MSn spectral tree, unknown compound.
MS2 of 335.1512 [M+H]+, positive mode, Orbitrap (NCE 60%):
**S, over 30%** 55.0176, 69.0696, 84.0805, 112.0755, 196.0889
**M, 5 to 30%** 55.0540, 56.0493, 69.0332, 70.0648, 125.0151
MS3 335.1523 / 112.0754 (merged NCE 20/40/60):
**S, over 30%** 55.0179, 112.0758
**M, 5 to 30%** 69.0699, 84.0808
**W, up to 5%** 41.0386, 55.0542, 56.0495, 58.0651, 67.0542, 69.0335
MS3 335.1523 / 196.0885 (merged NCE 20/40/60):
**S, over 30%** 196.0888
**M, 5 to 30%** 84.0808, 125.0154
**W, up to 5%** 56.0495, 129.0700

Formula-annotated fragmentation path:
C18H24ClN2O2+, minus C12H14ClNO gives C6H10NO+
C18H24ClN2O2+, minus C7H9NO2 gives C11H15ClN+
Based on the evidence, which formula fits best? C18H23ClN2O2. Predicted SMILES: CC1(C(=O)N2CCC(c3cccc(Cl)c3)CC2)CCC(=O)NC1. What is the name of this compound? 5-[4-(3-chlorophenyl)piperidine-1-carbonyl]-5-methylpiperidin-2-one.
